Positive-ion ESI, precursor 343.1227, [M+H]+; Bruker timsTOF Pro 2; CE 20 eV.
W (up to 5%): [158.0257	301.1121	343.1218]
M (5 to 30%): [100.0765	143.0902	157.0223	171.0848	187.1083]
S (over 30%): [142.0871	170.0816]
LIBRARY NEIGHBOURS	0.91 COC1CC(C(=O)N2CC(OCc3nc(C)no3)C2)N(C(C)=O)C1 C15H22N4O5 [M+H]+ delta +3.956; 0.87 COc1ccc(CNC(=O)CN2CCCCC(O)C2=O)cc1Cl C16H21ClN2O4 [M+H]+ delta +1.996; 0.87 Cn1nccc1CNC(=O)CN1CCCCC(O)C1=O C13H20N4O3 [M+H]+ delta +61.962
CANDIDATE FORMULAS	C15H12F2N8 (+0.4 ppm), C12H21F2N2O5P (-0.6 ppm), C25H14N2 (-0.8 ppm), C16H20ClFN2O3 (+2.3 ppm), C14H16F6N2O (-3.7 ppm); 77 CHNOPSFCl formulas within 10 ppm
FORMULA	C16H20ClFN2O3
NEUTRAL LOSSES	C2H2O (ketene) to 301.1121
RDBE	7
SMILES	COC1CC(C(=O)NC(C)c2ccc(F)cc2Cl)N(C(C)=O)C1
